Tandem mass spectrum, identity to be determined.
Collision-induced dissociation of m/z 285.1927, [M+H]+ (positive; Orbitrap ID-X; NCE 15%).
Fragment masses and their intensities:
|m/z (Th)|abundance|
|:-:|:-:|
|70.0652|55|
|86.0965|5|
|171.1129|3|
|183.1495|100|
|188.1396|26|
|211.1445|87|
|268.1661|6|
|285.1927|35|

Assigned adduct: [M+H]+. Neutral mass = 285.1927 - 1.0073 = 284.1854 Da.
Of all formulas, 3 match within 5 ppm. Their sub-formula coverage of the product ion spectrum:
C10H25FN4O4 -2.0 ppm, 2%
C13H24N4O3 +2.1 ppm, 100%
C11H26F2N4S +2.8 ppm, 23%
Anyone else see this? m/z 183.1495 fits C10H19N2O+ from C13H24N4O3 but nothing from C11H26F2N4S.
The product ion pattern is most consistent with C13H24N4O3 (mass error +2.1 ppm, RDBE 4).
Explaining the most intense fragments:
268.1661 C13H22N3O3+, loss of ammonia (H3N)
211.1445 C11H19N2O2+, loss of C2H6N2O
188.1396 C8H18N3O2+, loss of C5H7NO
183.1495 C10H19N2O+, loss of C3H6N2O2
171.1129 C8H15N2O2+, loss of C5H10N2O
86.0965 C5H12N+, loss of C8H13N3O3; leucine/isoleucine immonium
70.0652 C4H8N+, loss of C9H17N3O3; pyrrolinium (proline/pyrrolidine immonium)
Cleaved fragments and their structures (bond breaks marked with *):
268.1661 *C(=O)CNC(=O)C(CC(C)C)NC(=O)C1CCCN1
211.1445 *C(=O)C(CC(C)C)NC(=O)C1CCCN1
188.1396 *NC(CC(C)C)C(=O)NCC(N)=O
183.1495 *C(CC(C)C)NC(=O)C1CCCN1
Compound: Melanostatin. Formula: C13H24N4O3. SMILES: CC(C)CC(NC(=O)C1CCCN1)C(=O)NCC(N)=O.
